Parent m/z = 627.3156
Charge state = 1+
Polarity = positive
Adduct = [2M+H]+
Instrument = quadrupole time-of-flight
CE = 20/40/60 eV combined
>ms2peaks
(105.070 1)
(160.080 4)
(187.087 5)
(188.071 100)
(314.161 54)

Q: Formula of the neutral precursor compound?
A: C16H19N5O2
Q: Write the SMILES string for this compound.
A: Cc1nnc(C(C)NC(=O)c2ccccc2N2CCCC2=O)[nH]1
